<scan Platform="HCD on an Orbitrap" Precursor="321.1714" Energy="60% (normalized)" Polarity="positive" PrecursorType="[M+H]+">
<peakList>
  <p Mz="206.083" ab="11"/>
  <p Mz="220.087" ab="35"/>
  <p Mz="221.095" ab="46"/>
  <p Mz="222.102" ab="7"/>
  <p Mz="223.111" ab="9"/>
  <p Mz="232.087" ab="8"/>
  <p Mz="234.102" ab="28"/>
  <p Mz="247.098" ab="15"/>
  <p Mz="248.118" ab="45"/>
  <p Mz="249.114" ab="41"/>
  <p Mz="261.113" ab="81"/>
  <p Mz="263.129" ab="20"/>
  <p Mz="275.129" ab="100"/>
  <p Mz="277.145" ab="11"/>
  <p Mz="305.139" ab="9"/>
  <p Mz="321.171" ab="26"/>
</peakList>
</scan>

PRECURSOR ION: C19H21N4O+
FORMULA: C19H20N4O
SMILES: CNc1ccc(-c2nc(N3CCOCC3)cc3ccccc23)cn1
